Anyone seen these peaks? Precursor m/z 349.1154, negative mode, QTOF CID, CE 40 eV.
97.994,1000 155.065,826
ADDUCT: [M-H]-
NEUTRAL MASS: 350.1235
CANDIDATE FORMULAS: C14H24FN2O3PS (-0.7 ppm), C16H22N4OS2 (-2.4 ppm), C8H21ClF2N8OS (+3.2 ppm), C11H24ClFN2O7 (-8.4 ppm); 89 CHNOPSFCl formulas within 10 ppm
FORMULA: C16H22N4OS2
SMILES: CC(C)(C)c1cnc(NC(=O)NC2(c3nccs3)CCCC2)s1
